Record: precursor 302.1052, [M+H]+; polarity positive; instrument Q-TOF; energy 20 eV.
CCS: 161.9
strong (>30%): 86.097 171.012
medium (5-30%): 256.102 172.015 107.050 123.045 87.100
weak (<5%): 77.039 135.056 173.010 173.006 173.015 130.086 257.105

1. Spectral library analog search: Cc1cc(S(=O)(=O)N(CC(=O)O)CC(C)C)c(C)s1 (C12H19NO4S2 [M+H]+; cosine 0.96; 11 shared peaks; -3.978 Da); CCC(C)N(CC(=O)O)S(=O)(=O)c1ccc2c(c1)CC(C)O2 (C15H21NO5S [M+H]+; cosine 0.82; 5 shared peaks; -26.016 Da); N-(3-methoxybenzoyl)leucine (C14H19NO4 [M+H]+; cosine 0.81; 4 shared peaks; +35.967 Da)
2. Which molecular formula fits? C13H19NO5S
3. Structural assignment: COc1ccc(S(=O)(=O)N(CC(=O)O)CC(C)C)cc1
